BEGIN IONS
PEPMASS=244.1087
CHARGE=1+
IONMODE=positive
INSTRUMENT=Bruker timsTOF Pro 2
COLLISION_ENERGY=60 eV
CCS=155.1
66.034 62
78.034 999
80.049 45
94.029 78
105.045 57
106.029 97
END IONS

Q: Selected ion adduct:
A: [M+H]+
Q: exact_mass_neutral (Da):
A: 243.1008
Q: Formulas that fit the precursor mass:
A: C8H16F3N3S (-1.2 ppm), C13H13N3O2 (+2.7 ppm), C8H14ClN7 (+6.2 ppm), C5H18ClN7S (-7.7 ppm); 14 CHNOPSFCl formulas within 10 ppm
Q: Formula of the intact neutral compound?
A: C13H13N3O2
Q: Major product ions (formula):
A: 106.029 C6H4NO+, 105.045 C6H5N2+, 94.029 C5H4NO+, 78.034 C5H4N+, 66.034 C4H4N+
Q: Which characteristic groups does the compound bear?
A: amide; pyridine
Q: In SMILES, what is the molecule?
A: C(=O)(Nc1cccc(OCC)n1)c1cccnc1
